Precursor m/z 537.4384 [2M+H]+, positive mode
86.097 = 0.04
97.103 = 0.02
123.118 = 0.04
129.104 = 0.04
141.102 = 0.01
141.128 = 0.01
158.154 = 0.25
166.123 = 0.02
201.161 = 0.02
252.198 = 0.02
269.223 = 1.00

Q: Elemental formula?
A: C15H28N2O2
Q: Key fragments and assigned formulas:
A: 269.223 C15H29N2O2+; 158.154 C9H20NO+; 129.104 C6H13N2O+; 123.118 C9H15+; 86.097 C5H12N+
Q: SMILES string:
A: CC1CC1CNC(=O)NCC1CCOC1C(C)(C)C
Q: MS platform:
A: Bruker timsTOF Pro 2
Q: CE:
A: 20/40/60 eV combined
Q: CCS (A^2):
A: 241.9
